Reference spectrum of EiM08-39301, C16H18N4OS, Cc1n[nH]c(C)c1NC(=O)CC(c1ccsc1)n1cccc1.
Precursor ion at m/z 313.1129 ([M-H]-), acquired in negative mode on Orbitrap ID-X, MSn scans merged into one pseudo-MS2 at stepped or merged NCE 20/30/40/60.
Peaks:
abundant [> 30 %]: 66.0347 246.0705 136.0515 313.1120
less abundant [5–30 %]: 109.0119 176.0535 82.9961 58.9960
